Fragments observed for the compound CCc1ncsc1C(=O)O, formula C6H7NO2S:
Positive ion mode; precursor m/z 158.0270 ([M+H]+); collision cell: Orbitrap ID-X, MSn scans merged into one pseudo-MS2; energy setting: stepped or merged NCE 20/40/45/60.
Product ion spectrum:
44.9792 ... 0.108
63.9974 ... 0.168
70.9948 ... 0.194
72.0026 ... 0.119
79.0209 ... 0.205
80.0243 ... 0.128
85.0104 ... 0.094
86.0049 ... 0.078
87.0261 ... 0.055
99.0136 ... 0.462 = C4H5NS+
114.0371 ... 0.471 = C5H8NS+
158.0270 ... 1.000 = C6H8NO2S+
